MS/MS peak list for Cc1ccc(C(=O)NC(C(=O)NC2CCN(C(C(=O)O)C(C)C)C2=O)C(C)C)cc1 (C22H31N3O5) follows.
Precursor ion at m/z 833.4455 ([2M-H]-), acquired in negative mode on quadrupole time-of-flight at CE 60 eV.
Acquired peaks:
215.122	2
216.105	6	C13H14NO2-
233.133	12
280.167	6	C14H22N3O3-
372.229	100	C21H30N3O3-
416.220	80	C22H30N3O5-
Ion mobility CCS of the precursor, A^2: 272.1
